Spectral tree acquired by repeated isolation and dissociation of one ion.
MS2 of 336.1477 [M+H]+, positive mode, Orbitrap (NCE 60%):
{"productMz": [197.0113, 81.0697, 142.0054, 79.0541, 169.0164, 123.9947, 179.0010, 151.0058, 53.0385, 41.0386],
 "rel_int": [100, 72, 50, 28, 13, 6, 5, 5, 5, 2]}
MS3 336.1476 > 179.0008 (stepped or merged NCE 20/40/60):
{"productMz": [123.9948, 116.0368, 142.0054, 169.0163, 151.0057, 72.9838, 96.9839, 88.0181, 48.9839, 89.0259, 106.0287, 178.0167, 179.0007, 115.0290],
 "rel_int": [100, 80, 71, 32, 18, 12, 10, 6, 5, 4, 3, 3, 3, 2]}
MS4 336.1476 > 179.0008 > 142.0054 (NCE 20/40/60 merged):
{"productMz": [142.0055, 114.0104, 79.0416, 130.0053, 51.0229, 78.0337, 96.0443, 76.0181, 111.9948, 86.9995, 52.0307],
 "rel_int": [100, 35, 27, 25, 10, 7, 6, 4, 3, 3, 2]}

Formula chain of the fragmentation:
C17H23ClN3O2+ -(C9H19NO)-> C8H4ClN2O+
So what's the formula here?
C17H22ClN3O2
Candidate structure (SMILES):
CC(C)OC1CCC(NC(=O)c2ncc3cc(Cl)ccn23)CC1
